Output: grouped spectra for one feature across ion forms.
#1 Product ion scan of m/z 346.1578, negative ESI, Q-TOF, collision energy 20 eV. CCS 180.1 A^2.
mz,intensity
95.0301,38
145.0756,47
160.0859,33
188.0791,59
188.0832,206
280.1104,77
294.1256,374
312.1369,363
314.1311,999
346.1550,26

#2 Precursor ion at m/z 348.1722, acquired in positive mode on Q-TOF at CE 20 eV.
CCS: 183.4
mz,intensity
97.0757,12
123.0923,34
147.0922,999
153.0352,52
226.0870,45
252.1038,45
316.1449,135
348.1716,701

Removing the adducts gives 347.1651 from 346.1578 as [M-H]-, 347.1649 from 348.1722 as [M+H]+.
- Formula: C18H22FN3O3
- Major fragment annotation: from the [M+H]+ precursor, 316.1449 C17H19FN3O2+; 252.1038 C13H15FNO3+; 226.0870 C11H13FNO3+; 153.0352 C8H6FO2+; 147.0922 C9H11N2+
- Deduced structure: [nH]1c(C2CC(OC)CN2C(=O)c2cccc(OC)c2F)nc(C)c1C
